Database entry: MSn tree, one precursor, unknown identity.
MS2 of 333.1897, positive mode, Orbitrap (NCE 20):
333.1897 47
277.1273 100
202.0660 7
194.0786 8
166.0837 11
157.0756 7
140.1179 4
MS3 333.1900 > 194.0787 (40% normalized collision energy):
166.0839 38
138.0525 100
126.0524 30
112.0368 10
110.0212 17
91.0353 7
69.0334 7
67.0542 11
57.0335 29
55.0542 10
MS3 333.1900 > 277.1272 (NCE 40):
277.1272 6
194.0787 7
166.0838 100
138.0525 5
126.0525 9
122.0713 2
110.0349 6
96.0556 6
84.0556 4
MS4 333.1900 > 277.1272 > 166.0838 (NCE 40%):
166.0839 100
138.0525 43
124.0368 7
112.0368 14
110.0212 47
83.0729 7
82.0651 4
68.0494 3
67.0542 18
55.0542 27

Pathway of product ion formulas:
C15H24F3N4O+ -(C7H13N3)-> C8H11F3NO+
C15H24F3N4O+ -(C4H8)-> C11H16F3N4O+ -(C4H5N3O)-> C7H11F3N+
PRECURSOR_TYPE: [M+H]+
Neutral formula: C15H23F3N4O
Suggested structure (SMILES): CC(C)(C)n1cc(NC(=O)C2CCCN(CC(F)(F)F)C2)cn1
